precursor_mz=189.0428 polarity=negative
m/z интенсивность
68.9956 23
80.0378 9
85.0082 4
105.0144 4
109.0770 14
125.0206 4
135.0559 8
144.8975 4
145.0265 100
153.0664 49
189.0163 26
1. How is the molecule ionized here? [M+Cl]-
2. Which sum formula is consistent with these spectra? C7H10N2O2
3. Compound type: Organoheterocyclic compounds / Azoles
4. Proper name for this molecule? 3-(1H-imidazol-4-yl)-2-methylpropanoic acid
5. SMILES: CC(Cc1cnc[nH]1)C(=O)O
6. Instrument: Orbitrap ID-X, MSn scans merged into one pseudo-MS2
7. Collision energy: merged NCE 20/30/40/60
